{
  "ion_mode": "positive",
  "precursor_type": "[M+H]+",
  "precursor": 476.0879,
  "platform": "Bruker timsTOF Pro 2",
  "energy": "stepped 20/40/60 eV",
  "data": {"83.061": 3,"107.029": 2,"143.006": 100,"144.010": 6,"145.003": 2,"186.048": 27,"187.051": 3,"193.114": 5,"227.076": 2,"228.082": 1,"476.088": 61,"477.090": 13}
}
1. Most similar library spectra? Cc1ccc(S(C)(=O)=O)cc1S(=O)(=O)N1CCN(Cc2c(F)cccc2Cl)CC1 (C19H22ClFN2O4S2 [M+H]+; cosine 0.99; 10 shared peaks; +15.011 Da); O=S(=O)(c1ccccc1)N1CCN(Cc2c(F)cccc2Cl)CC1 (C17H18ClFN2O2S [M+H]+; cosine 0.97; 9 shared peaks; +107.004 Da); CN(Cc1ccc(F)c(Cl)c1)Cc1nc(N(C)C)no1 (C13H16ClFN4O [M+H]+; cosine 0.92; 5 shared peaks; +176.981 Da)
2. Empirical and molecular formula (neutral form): C19H23ClFN3O4S2
3. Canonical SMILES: CN(C)S(=O)(=O)c1cccc(S(=O)(=O)N2CCN(Cc3c(F)cccc3Cl)CC2)c1
